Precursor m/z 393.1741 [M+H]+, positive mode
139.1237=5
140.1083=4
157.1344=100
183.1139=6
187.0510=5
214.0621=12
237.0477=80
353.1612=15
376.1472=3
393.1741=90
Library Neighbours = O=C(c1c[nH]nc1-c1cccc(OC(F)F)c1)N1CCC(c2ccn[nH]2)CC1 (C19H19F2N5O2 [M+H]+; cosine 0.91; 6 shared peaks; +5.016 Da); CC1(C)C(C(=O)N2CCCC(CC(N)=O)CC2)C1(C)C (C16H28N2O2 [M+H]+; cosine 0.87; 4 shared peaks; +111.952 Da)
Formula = C19H22F2N4O3
Rdbe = 10
Name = 3-(1-{3-[3-(difluoromethoxy)phenyl]-1H-pyrazole-4-carbonyl}piperidin-3-yl)propanamide
Smiles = NC(=O)CCC1CCCN(C(=O)c2c[nH]nc2-c2cccc(OC(F)F)c2)C1
Instrument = Bruker timsTOF Pro 2
Collision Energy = 20 eV
Ccs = 186.9
